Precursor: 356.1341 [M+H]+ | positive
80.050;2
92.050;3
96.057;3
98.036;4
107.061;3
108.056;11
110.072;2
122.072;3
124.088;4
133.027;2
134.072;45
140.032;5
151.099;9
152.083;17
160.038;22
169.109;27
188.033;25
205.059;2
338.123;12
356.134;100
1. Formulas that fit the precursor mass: C17H20ClF2N3O (+1.5 ppm), C15H16F3N5O2 (+3.4 ppm), C17H23ClFN3S (-4.8 ppm); 73 CHNOPSFCl formulas within 10 ppm
2. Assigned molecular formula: C15H16F3N5O2
3. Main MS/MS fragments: 338.123 C15H15F3N5O+, 188.033 C8H5F3NO+, 160.038 C7H5F3N+
4. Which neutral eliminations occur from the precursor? H2O (water) to 338.123
5. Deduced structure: O=C(Cc1cnccc1C(F)(F)F)NCC1CCC(c2ncn[nH]2)O1
6. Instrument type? Bruker timsTOF Pro 2
7. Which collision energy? stepped 20/40/60 eV
8. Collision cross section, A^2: 175.2
